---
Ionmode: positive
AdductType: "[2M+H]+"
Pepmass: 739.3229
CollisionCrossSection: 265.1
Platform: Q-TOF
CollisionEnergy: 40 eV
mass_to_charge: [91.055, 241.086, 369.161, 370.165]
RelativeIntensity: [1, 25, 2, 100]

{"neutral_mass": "369.1576", "formula": "C21H23NO5", "smiles": "COc1cc(C(=O)N2CCC(C)(C(=O)O)C2)ccc1OCc1ccccc1"}
